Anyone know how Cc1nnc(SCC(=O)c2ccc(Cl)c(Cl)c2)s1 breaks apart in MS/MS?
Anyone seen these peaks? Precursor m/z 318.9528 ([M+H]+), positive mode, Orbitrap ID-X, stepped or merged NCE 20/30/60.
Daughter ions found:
Intermediate: 79.0209 101.0165 [C3H5N2S+] 102.9699 162.9733 183.9745 198.9947. Dominant: 84.9594 158.9761 [C7H5Cl2+] 172.9556 [C7H3Cl2O+] 180.9842 318.9527 [C11H9Cl2N2OS2+].
